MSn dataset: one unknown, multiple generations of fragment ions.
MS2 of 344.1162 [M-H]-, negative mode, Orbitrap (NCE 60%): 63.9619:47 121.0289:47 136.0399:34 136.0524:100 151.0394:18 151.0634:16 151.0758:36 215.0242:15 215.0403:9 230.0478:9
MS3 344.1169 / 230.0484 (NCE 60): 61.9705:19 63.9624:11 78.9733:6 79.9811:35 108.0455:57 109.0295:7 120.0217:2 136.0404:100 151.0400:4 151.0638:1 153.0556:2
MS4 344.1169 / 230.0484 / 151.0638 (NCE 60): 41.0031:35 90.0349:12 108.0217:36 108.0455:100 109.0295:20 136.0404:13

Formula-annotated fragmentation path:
C15H22NO6S-, minus C6H10O2 gives C9H12NO4S-
Q: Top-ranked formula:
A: C15H23NO6S
Q: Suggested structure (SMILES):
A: COc1cc(C)c(S(=O)(=O)NC(C(=O)O)C(C)(C)C)cc1OC
